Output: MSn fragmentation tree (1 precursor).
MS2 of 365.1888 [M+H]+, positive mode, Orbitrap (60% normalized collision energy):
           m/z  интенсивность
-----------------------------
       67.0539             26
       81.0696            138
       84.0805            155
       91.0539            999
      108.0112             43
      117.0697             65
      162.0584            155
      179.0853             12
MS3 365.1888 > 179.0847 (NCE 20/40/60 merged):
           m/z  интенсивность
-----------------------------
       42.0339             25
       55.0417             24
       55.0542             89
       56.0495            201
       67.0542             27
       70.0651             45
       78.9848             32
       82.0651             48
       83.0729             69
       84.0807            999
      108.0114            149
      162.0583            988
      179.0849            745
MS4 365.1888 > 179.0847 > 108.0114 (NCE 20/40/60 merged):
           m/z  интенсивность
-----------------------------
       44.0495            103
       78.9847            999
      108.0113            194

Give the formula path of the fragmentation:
C19H29N2O3S+ -(C13H14O)-> C6H15N2O2S+ -(C4H9N)-> C2H6NO2S+
{"formula": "C19H28N2O3S", "smiles": "C1CCN(S(C)(=O)=O)C1CNC(=O)C1CCC(c2ccccc2)CC1", "name": "N-{[(2R)-1-methanesulfonylpyrrolidin-2-yl]methyl}-4-phenylcyclohexane-1-carboxamide"}
